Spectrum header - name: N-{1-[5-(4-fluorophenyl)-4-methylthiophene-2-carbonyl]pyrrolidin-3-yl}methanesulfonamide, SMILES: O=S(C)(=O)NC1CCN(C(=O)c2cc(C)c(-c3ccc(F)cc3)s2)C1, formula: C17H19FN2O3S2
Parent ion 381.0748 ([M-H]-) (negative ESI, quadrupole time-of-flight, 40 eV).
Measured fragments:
strong (>30%): 191.0338 93.9971 78.9866 134.0277 381.0767
medium (5-30%): 78.9737 63.9630 300.0743
weak (<5%): 129.0123 275.0776 348.0417 219.0287 189.0323 120.0119
CCS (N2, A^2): 197.7
